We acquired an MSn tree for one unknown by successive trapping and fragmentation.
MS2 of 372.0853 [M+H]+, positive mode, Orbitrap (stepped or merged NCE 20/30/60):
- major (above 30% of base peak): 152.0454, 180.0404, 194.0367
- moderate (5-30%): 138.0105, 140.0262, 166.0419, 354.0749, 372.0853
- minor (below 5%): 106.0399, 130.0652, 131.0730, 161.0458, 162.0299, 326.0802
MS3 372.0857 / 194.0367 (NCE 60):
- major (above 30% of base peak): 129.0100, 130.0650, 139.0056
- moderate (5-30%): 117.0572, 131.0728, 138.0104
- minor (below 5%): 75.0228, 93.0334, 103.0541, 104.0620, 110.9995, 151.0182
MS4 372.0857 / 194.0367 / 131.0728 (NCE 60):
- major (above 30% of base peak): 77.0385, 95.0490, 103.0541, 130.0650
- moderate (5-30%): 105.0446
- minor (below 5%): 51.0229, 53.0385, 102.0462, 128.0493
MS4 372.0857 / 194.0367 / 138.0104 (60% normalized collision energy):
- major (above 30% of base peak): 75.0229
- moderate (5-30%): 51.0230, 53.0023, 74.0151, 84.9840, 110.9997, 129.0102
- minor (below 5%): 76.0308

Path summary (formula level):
C17H15ClN5O3+, minus C7H6N4O2 gives C10H9ClNO+, minus CClO gives C9H9N+
C17H15ClN5O3+, minus C7H6N4O2 gives C10H9ClNO+, minus C3H4O gives C7H5ClN+
Write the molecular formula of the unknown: C17H14ClN5O3. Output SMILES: O=C(NC1CCN(c2cccc(Cl)c2)C1=O)c1ccc2[nH]c(=O)[nH]c2n1.
